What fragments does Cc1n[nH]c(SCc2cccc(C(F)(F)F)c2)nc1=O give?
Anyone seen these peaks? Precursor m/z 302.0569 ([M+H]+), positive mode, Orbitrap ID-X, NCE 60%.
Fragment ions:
#m/z|RA|annotation
46.9948|4|CH3S+
61.0104|3|
62.0182|14|
109.0444|23|C7H6F+
139.0350|3|C8H5F2+
159.0413|100|C8H6F3+
171.0073|15|C8H5F2S+
180.0491|4|
